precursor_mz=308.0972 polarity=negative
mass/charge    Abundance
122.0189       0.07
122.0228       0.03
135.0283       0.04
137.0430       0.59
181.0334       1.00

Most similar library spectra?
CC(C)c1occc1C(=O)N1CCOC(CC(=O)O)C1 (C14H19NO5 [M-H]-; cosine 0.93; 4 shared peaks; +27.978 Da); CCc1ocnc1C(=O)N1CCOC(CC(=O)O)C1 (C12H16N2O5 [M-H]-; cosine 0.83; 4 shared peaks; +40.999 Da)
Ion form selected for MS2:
[M-H]-
Candidate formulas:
C8H19N7O2S2 (+1.0 ppm), C15H19NO4S (+3.2 ppm), C12H18ClF2N3O2 (-3.5 ppm), C13H16FN5OS (-4.8 ppm), C13H22ClFNO2P (-5.2 ppm); 40 CHNOPSFCl formulas within 10 ppm
What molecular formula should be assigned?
C15H19NO4S
Formula, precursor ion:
C15H18NO4S-
What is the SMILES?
Cc1ccsc1C1CC1C(=O)N1CCOC(CC(=O)O)C1
MS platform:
Bruker timsTOF Pro 2
Collision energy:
40 eV
Collision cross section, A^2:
176.2
